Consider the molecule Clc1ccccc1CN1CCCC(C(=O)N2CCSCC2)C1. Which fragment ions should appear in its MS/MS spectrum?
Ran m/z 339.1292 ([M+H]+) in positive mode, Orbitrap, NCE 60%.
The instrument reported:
m/z,rel_int
125.015,999
208.089,251
236.084,67
168.057,49
